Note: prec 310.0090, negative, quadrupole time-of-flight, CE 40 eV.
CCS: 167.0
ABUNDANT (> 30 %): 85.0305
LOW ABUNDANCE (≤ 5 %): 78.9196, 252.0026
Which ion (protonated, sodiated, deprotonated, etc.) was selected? [M-H]-. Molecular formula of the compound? C13H14BrNO3. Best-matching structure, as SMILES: Cc1cc(NC(=O)COC(=O)C2CC2)ccc1Br.
